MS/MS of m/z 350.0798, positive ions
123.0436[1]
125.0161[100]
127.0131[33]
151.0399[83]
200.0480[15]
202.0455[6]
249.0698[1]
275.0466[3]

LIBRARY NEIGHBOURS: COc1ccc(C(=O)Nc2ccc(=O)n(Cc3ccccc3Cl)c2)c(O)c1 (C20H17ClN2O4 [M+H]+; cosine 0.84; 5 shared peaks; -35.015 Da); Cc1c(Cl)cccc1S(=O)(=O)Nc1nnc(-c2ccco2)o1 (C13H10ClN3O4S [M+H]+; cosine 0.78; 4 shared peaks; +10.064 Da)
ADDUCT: [M+H]+
CANDIDATE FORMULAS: C18H20ClNS2 (-0.1 ppm), C18H11F4NO2 (-0.2 ppm), C17H16ClNO5 (+2.4 ppm), C8H15ClF3N7OS (+7.4 ppm), C11H15N3O10 (-9.2 ppm); 101 CHNOPSFCl formulas within 10 ppm
FORMULA: C17H16ClNO5
PRECURSOR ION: C17H17ClNO5+
NEUTRAL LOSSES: C2H5NO2 (glycine) to 275.0466
DIAGNOSTIC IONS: 125.0161 = chlorobenzyl
RDBE: 10
GROUPS: carboxylic acid; amide; phenol; methoxy; benzene ring; aryl chloride
SMILES: COc1ccc(O)c(C(=O)N(CC(=O)O)Cc2ccc(Cl)cc2)c1
INSTRUMENT: Bruker timsTOF Pro 2
COLLISION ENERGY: 20 eV
CCS: 180.1
